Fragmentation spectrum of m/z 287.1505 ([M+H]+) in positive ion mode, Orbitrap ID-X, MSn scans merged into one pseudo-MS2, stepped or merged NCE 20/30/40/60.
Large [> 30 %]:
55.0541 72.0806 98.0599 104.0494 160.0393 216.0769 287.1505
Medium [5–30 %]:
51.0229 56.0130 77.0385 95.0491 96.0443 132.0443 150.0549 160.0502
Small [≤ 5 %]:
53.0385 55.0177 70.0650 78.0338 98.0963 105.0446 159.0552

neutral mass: 286.1430
precursor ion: C15H19N4O2+
fragments: 216.0769 C11H10N3O2+; 104.0494 C7H6N+; 98.0599 C5H8NO+; 72.0806 C4H10N+; 55.0541 C4H7+
neutral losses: C4H9N (pyrrolidine) to 216.0769
diagnostic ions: 77.0385 = phenyl, 70.0650 = pyrrolinium (proline/pyrrolidine immonium)
formula: C15H18N4O2
rdbe: 9
groups: urea; benzene ring; pyrrolidine
smiles: Cc1noc(-c2ccc(C)c(NC(=O)N3CCCC3)c2)n1
